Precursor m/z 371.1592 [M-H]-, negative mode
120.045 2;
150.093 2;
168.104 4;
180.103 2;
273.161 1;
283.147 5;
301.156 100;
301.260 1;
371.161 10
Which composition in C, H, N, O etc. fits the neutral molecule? C18H23F3N2O3
Q: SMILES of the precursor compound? CCC(NC(=O)C1CCCN(C(=O)c2ccccc2)C1)C(O)C(F)(F)F
Identified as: 1-benzoyl-N-(1,1,1-trifluoro-2-hydroxypentan-3-yl)piperidine-3-carboxamide
Instrument: Bruker timsTOF Pro 2
CE: 20 eV
CCS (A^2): 183.2
